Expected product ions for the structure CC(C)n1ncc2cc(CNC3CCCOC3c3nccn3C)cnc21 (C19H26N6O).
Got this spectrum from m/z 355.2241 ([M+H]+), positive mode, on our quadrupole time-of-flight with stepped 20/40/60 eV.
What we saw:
- over 30%: 132.0561; 174.1032
- 5 to 30%: 355.2248; 105.0451
- up to 5%: 78.0338; 165.1026
